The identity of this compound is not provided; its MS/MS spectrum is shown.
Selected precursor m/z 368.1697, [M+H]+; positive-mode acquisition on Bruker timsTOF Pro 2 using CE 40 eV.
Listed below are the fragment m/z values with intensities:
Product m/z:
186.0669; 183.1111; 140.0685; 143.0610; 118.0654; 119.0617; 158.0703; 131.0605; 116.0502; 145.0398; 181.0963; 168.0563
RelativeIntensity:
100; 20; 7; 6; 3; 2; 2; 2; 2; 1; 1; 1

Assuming [M+H]+, subtracting the adduct gives 368.1697 - 1.0073 = 367.1624 Da for the neutral.
Taking C17H20F3N5O from the 58 candidates at 10 ppm (+1.2 ppm error, RDBE 9).
MS2 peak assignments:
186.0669 C10H8N3O+, loss of C7H13F3N2
183.1111 C7H14F3N2+, loss of C10H7N3O
140.0685 C5H9F3N+, loss of C12H12N4O
Structure: CC(N1CCN(C(=O)Nc2ccn(-c3ccccc3)n2)CC1)C(F)(F)F (C17H20F3N5O).
